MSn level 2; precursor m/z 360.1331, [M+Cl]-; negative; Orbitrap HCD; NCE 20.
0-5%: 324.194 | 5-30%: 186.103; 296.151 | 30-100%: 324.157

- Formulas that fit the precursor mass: C11H19F4N7 (-0.3 ppm), C13H25F2N3O2S (+0.4 ppm), C16H27N3S2 (-2.9 ppm), C8H20F5N7O (-3.8 ppm), C16H19N7O (-4.3 ppm); 14 CHNOPSFCl formulas within 5 ppm
- Empirical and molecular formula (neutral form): C16H19N7O
- Elemental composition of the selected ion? C16H19ClN7O-
- Tentative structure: O=C(CCCn1cnnn1)N1CCCC1c1nc2ccccc2[nH]1
